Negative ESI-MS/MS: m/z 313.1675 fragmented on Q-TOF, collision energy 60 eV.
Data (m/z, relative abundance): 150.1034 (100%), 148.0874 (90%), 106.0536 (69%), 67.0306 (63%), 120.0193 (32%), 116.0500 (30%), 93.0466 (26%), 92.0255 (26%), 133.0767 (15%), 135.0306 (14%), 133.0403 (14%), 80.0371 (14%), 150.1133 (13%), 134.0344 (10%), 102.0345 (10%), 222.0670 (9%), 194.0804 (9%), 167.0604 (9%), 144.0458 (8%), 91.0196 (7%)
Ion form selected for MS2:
[M-H]-
Elemental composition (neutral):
C17H22N4O2
Unsaturation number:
9
Canonical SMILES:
O=C(NCc1ccccc1CO)c1cn[nH]c1C1CCCCN1
